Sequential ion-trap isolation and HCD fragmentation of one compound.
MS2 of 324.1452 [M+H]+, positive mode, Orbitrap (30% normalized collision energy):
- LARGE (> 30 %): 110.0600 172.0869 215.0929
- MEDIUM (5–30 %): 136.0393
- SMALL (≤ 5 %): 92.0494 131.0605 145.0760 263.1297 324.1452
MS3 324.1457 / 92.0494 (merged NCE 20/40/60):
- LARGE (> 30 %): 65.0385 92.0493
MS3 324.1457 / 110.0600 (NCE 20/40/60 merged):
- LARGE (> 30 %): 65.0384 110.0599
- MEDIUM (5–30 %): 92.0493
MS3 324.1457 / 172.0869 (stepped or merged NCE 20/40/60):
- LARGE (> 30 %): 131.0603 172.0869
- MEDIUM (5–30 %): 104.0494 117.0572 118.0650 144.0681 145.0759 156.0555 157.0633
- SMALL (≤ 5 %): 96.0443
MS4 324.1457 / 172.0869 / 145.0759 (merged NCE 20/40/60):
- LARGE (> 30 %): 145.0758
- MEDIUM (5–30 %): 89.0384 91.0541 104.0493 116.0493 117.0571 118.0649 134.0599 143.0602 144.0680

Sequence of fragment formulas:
C17H18N5O2+, minus C11H12N4O2 gives C6H6N+
C17H18N5O2+, minus C11H10N4O gives C6H8NO+
C17H18N5O2+, minus C7H8N2O2 gives C10H10N3+, minus CHN gives C9H9N2+
- What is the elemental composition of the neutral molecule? C17H17N5O2
- Structure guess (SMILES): Cn1cc(-c2ncccc2CNC(=O)OCc2ccccn2)cn1
